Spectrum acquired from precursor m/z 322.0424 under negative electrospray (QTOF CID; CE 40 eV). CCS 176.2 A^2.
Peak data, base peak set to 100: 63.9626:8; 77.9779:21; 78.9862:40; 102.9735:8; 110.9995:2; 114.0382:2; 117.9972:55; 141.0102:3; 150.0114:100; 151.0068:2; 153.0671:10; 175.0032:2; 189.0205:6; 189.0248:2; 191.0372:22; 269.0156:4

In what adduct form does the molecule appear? [M-H]-. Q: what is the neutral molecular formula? C14H14ClN3O2S. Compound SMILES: N#CCCCS(=O)(=O)Cc1ccn(-c2ccc(Cl)cc2)n1.
